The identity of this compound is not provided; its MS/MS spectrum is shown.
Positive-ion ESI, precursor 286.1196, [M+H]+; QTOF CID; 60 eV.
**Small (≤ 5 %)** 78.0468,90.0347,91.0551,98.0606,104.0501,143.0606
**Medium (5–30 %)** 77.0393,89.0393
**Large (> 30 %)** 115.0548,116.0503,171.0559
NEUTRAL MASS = 285.1113
PRECURSOR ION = C15H16N3O3+
FRAGMENTS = 171.0559 C10H7N2O+, 77.0393 C6H5+
DIAGNOSTIC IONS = 77.0393 = phenyl
FORMULA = C15H15N3O3
RDBE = 10
GROUPS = carboxylic acid, amide, benzene ring, pyrrolidine, pyrazole
SMILES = O=C(O)C1CCN(C(=O)c2cc(-c3ccccc3)[nH]n2)C1
NAME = 1-(5-phenyl-1H-pyrazole-3-carbonyl)pyrrolidine-3-carboxylic acid
